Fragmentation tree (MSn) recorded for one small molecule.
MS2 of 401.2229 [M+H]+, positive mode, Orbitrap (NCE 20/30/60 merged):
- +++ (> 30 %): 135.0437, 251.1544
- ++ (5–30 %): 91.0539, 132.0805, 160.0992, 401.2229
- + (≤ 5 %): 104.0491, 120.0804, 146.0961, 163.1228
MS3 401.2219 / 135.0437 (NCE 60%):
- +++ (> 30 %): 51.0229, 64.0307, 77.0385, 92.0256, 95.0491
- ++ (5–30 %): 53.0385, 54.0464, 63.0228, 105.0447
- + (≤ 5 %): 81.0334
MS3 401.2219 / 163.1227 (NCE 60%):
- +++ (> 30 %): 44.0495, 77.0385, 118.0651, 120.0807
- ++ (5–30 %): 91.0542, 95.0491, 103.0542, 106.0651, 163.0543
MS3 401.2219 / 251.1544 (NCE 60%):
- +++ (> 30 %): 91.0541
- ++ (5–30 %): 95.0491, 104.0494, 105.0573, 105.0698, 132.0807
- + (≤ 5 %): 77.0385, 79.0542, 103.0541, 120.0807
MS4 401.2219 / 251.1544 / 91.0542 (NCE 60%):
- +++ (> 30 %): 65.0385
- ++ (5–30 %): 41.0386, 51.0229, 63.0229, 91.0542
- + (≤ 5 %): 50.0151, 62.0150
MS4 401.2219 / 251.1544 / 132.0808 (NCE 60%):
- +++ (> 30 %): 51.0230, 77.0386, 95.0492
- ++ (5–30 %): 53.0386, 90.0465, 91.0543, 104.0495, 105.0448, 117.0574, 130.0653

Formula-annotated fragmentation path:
C26H29N2O2+, minus C18H22N2 gives C8H7O2+
C26H29N2O2+, minus C16H14O2 gives C10H15N2+
C26H29N2O2+, minus C9H10O2 gives C17H19N2+, minus C10H12N2 gives C7H7+
C26H29N2O2+, minus C9H10O2 gives C17H19N2+, minus C8H9N gives C9H10N+
What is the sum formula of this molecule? C26H28N2O2. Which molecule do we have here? 1-(4-methoxyphenyl)-3-phenyl-3-(4-phenyl-1-piperazinyl)-1-propanone. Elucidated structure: C(C(=O)c1ccc(OC)cc1)C(c1ccccc1)N1CCN(c2ccccc2)CC1.
